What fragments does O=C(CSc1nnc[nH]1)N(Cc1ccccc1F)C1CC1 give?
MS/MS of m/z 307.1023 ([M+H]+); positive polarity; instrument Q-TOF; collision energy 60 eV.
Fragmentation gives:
109.045	999	C7H6F+
83.029	199
114.012	120	C3H4N3S+
70.040	37	C2H4N3+
89.039	27	C7H5+
Ion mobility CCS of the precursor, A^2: 166.7
